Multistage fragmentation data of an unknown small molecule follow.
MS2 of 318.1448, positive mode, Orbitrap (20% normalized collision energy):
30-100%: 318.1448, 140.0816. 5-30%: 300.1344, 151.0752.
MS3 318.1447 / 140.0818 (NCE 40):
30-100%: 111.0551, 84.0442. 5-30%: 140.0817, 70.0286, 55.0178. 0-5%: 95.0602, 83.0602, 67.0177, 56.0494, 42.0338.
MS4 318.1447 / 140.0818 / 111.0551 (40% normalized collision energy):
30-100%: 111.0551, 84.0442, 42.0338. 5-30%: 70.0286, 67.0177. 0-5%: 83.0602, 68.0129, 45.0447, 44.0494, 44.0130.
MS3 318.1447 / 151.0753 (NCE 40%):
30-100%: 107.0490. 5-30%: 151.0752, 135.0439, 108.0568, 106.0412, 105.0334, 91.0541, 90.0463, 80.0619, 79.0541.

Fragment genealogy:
C16H20N3O4+, minus C10H10O3 gives C6H10N3O+, minus CH3N gives C5H7N2O+
C16H20N3O4+, minus C7H9N3O2 gives C9H11O2+
ADDUCT: [M+H]+
FORMULA: C16H19N3O4
SMILES: COc1ccc(CC(=O)NCc2nc(=O)cc(C)[nH]2)cc1OC
